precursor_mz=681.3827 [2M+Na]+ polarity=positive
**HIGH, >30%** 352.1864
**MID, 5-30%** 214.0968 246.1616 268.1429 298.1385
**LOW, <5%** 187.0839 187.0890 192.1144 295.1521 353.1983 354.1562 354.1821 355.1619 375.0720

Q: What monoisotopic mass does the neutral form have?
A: 329.1964
Q: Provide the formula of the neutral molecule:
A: C16H23N7O
Q: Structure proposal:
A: Cn1nnnc1CN1CC2CCCC2(c2nc(CC3CC3)no2)C1
Q: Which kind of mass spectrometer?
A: Bruker timsTOF Pro 2
Q: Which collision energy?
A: 60 eV
Q: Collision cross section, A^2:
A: 249.3
